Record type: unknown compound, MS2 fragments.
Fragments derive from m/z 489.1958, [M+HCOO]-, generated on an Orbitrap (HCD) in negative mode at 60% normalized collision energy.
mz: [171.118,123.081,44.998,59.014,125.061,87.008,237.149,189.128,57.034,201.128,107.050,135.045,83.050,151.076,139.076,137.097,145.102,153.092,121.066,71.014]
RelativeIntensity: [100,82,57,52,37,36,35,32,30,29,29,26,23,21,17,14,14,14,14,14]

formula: C21H32O10
groups: ester, alcohol, glycoside
smiles: O1CC2(C)CC(O)CC1(C)C2(O)C=CC(C)=CC(=O)OC1OC(CO)C(O)C(O)C1O
